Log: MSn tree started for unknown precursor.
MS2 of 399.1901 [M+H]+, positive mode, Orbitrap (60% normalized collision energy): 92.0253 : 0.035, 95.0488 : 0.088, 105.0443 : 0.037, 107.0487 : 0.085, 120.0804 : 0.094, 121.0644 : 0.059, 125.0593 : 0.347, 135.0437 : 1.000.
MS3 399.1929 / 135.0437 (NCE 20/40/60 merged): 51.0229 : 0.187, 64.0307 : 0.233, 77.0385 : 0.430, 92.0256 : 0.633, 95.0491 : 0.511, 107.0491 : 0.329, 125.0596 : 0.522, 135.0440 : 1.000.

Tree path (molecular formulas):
C22H27N2O5+, minus C14H20N2O3 gives C8H7O2+
Identify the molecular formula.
C22H26N2O5
Candidate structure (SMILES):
C(CCC(=O)NC(Cc1ccccc1)C(=O)OC)NC(=O)c1cccc(OC)c1
